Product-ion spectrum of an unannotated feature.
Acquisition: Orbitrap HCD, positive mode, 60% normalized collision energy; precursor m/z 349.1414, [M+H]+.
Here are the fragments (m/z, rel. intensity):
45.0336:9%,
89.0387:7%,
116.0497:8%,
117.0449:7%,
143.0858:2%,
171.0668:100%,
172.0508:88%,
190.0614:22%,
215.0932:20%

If [M+H]+ is correct, the neutral compound is 349.1414 - 1.0073 = 348.1341 Da.
Against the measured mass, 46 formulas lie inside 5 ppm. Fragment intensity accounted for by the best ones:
C15H17FN6O3 -1.4 ppm, 100%
C18H16N6O2 +1.9 ppm, 100%
C16H21N4O3P -2.9 ppm, 100%
C17H21ClN4O2 -3.4 ppm, 100%
C13H17ClN10 +4.3 ppm, 97%
Candidate C18H16N6O2 preferred (+1.9 ppm, RDBE 14); candidates such as C15H17FN6O3 achieve the same coverage only with more heteroatom kinds.
Working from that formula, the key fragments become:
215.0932 C11H11N4O+, loss of C7H6N2O
172.0508 C9H6N3O+, loss of C9H11N3O
171.0668 C9H7N4+, loss of C9H10N2O2
117.0449 C7H5N2+, loss of C11H12N4O2
Structure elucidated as O=C(NCCn1cc(-c2ccco2)cn1)c1cnn(-c2ccccc2)n1; its formula is C18H16N6O2.
